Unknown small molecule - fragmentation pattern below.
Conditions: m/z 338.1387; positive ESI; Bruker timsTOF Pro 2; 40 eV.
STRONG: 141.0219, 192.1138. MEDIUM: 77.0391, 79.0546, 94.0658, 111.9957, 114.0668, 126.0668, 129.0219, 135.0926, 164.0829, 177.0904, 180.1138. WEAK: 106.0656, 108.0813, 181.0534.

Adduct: [M+H]+
Neutral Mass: 337.1306
Fragments: 192.1138 C10H14N3O+, 141.0219 C6H6ClN2+, 135.0926 C8H11N2+
Formula: C15H20ClN5O2
Rdbe: 8
Groups: alcohol; aniline nitrogen; pyridine; aryl chloride
Smiles: Cn1nc(C2CC(O)C(CNc3ccc(Cl)cn3)C2)n(C)c1=O
